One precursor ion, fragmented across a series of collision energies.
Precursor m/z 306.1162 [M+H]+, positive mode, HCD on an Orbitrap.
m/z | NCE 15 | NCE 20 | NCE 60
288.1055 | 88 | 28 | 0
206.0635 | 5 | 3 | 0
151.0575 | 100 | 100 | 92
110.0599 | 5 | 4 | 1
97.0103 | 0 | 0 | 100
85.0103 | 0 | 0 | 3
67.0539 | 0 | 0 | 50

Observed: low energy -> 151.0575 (C9H11S+) base peak; high energy -> 97.0103 (C5H5S+) base peak.
- Major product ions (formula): 288.1055 C16H18NO2S+; 151.0575 C9H11S+; 97.0103 C5H5S+; 67.0539 C5H7+
- Which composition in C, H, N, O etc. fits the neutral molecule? C16H19NO3S
- SMILES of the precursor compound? c1cocc1C(O)CNC(=O)C1(c2cccs2)CCCC1
